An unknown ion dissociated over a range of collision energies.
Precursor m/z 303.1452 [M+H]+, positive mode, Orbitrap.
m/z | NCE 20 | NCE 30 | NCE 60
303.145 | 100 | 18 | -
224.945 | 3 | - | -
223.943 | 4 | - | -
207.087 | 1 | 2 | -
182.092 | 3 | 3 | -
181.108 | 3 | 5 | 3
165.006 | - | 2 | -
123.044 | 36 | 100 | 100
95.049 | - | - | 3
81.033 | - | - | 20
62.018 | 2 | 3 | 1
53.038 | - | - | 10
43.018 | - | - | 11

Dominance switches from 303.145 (C15H19N4O3+) to 123.044 (C7H7O2+) across the collision energy range.
{"fragments": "123.044 C7H7O2+, 81.033 C5H5O+, 43.018 C2H3O+", "formula": "C15H18N4O3", "smiles": "Cc1cc(C(=O)Nc2nn(C)c3c2CC(C)C(=O)N3)c(C)o1"}
